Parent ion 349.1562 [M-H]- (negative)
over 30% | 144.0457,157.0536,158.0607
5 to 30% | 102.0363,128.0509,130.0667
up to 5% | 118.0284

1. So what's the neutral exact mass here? 350.1630
2. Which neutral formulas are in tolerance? C21H22N2O3 (+1.2 ppm), C18H29ClF2S (-3.4 ppm), C21H22F4 (-6.5 ppm), C18H26N2O3S (-8.4 ppm), C18H32Cl2S (+9.4 ppm); 56 CHNOPSFCl formulas within 10 ppm
3. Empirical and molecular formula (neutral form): C21H22N2O3
4. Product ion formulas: 158.0607 C10H8NO-; 157.0536 C10H7NO-; 144.0457 C9H6NO-
5. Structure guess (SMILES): CCOc1ccc(C(C)NC(=O)Cn2ccc(=O)c3ccccc32)cc1
6. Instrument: Bruker timsTOF Pro 2
7. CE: 60 eV
8. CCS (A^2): 191.5
